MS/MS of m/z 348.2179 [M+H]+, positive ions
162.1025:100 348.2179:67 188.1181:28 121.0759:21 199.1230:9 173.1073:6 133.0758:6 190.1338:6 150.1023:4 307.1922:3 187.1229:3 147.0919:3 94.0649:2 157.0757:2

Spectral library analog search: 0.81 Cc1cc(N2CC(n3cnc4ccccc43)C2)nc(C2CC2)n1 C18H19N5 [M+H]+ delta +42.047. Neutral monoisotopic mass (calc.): 347.2110. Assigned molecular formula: C21H25N5. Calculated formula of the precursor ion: C21H26N5+. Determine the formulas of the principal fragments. 188.1181 C11H14N3+, 162.1025 C9H12N3+, 121.0759 C7H9N2+. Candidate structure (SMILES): Cc1nc2c(c(N3CC(n4c(C(C)C)nc5ccccc54)C3)n1)CCC2. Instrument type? Orbitrap ID-X. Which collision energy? NCE 45.
